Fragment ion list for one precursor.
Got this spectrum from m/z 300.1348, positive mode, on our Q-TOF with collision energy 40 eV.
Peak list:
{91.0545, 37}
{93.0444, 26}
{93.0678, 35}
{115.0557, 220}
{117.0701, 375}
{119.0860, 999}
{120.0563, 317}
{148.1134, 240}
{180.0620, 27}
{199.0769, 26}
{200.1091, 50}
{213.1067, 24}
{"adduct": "[M+H]+", "fragments": "120.0563 C6H6N3+, 119.0860 C9H11+, 117.0701 C9H9+", "formula": "C16H17N3O3", "rdbe": "10", "smiles": "Cc1ccc(C)c(CN(C)C(=O)c2cnc(C(=O)O)cn2)c1"}
